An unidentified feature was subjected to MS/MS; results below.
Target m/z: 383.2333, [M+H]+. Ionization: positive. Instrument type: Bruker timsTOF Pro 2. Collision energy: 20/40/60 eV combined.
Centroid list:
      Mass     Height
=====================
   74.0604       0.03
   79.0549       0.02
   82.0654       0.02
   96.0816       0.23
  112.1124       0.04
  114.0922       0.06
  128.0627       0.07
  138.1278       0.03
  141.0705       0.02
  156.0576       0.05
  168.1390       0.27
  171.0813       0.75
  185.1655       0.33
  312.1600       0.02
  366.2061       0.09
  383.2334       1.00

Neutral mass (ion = [M+H]+): 383.2333 - 1.0073 = 382.2260 Da.
Mass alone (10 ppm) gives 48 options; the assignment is C23H30N2O3, error +1.0 ppm, RDBE 10.
Fragment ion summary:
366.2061 C23H28NO3+, loss of ammonia (H3N)
185.1655 C10H21N2O+, loss of C13H10O2
171.0813 C12H11O+, loss of C11H20N2O2
168.1390 C10H18NO+, loss of C13H13NO2
96.0816 C6H10N+, loss of C17H21NO3
Output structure COc1ccc2cccc(CC(=O)N3CCC(C4CC(N)CCO4)CC3)c2c1, formula C23H30N2O3.
